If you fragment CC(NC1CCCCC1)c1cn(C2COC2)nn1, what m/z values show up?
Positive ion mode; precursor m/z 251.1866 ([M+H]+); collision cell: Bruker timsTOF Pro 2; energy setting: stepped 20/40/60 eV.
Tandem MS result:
Large at m/z 124.076, 94.066, 93.058, 251.187 [C13H23N4O+].
Medium at m/z 100.113 [C6H14N+], 80.050, 152.082 [C7H10N3O+], 126.129 [C8H16N+], 77.039, 78.035, 82.066 [C5H8N+], 68.051 [C4H6N+], 83.087 [C6H11+].
Small at m/z 96.082 [C6H10N+], 92.050, 67.055 [C5H7+].
